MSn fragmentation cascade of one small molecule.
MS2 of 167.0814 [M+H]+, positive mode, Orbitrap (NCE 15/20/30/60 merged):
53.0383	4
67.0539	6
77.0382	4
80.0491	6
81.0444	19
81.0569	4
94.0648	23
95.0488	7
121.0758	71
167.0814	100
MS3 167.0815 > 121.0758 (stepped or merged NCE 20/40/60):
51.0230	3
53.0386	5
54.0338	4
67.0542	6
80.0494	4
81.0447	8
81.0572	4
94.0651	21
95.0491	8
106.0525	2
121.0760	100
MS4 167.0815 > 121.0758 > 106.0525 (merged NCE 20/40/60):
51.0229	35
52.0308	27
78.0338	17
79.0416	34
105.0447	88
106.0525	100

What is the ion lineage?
C8H11N2O2+ -(CH2O2)-> C7H9N2+ -(CH3)-> C6H6N2+
Formula	C8H10N2O2
Smiles	C1Cc2cn[nH]c2CC1C(=O)O
